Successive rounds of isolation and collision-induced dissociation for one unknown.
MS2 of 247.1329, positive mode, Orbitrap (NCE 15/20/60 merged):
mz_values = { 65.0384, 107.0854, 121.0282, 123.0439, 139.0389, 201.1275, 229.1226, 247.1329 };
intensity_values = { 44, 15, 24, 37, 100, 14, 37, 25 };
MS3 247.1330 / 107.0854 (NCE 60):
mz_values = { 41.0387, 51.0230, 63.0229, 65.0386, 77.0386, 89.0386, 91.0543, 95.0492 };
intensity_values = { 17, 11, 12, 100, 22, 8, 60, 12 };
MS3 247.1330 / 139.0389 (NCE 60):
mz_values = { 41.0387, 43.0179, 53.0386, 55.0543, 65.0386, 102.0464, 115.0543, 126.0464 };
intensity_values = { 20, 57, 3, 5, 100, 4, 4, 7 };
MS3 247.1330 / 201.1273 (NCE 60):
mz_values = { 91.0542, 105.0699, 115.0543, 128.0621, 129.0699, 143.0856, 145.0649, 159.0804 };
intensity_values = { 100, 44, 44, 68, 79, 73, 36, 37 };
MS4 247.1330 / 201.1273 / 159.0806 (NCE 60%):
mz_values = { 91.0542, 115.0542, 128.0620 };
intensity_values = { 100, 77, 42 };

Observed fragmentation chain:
C15H19O3+, minus CH2O2 gives C14H17O+, minus C3H6 gives C11H11O+
adduct: [M+H]+
formula: C15H18O3
class: Prenol lipids / Sesquiterpenoids
smiles: CC1=CCCC2(C)OC2C(=O)c2c(C)coc2C1
name: Zederone
main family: Zingiberaceae
